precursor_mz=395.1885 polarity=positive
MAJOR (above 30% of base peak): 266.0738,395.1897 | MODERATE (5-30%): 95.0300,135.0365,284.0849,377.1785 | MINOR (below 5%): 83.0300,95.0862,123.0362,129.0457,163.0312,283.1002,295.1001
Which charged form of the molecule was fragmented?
[M+H]+
What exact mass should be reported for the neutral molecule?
394.1805
Suggest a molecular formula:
C22H23FN4O2
For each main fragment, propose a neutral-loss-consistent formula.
377.1785 C22H22FN4O+, 284.0849 C15H11FN3O2+, 266.0738 C15H9FN3O+
Functional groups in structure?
amide, alcohol, benzene ring, piperidine, aryl fluoride
Tentative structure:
CC(O)C1CCN(C(=O)c2nc(-c3ccccc3)n(-c3ccc(F)cc3)n2)CC1
What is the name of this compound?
(1R)-1-{1-[1-(4-fluorophenyl)-5-phenyl-1H-1,2,4-triazole-3-carbonyl]piperidin-4-yl}ethan-1-ol
Instrument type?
Bruker timsTOF Pro 2
Collision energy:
stepped 20/40/60 eV
Collision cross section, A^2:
200.0
